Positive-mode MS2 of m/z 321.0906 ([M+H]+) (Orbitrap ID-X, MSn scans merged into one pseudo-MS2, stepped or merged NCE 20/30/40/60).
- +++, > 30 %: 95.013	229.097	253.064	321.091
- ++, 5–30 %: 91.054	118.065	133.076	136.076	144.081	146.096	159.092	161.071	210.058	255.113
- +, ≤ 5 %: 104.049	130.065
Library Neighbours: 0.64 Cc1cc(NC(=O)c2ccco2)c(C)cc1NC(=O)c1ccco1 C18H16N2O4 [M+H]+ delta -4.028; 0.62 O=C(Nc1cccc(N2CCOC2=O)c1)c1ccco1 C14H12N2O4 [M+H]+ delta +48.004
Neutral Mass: 320.0831
Formula: C15H16N2O4S
Fragments: 253.064 C11H13N2O3S+; 229.097 C13H13N2O2+; 161.071 C9H9N2O+; 144.081 C10H10N+; 95.013 C5H3O2+
Smiles: Cc1ccc(N2CCCS2(=O)=O)cc1NC(=O)c1ccco1
